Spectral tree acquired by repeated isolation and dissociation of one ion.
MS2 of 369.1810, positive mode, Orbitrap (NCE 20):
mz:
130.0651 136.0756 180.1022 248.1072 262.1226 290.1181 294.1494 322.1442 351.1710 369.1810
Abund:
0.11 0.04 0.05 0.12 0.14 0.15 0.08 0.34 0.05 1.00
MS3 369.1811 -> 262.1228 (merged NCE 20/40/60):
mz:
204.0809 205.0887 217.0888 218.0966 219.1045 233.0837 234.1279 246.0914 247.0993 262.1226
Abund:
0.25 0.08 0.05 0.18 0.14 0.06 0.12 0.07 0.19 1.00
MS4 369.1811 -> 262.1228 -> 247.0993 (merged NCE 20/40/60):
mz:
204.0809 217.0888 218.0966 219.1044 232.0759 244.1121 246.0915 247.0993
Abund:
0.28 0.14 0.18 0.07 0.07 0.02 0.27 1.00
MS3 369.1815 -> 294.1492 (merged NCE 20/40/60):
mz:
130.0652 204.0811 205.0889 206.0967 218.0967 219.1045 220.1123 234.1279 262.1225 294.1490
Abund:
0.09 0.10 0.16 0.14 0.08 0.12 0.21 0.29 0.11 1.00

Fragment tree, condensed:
C21H25N2O4+ -(C3H9NO3)-> C18H16NO+ -(CH3)-> C17H13NO+
C21H25N2O4+ -(C2H5NO2)-> C19H20NO2+
Adduct: [M+H]+
Formula: C21H24N2O4
Class: Alkaloids and derivatives / Vobasan alkaloids
Smiles: O=C1CC2C(=CC)C[N+](C)([O-])C(Cc3c1[nH]c1ccccc31)C2C(=O)OC
